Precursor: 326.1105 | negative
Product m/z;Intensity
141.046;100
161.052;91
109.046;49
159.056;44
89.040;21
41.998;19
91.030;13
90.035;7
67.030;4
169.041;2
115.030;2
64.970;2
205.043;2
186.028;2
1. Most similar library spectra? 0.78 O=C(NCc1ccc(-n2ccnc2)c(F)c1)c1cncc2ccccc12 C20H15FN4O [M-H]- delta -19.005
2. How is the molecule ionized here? [M-H]-
3. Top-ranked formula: C18H15F2N3O
4. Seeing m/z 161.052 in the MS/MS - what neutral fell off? C9H8FNO
5. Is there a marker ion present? 41.998 = cyanate
6. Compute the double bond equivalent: 12
7. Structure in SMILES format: Cc1ccc(F)cc1C(=O)NCc1ccc(-n2ccnc2)c(F)c1
8. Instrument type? Orbitrap ID-X
9. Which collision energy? NCE 60
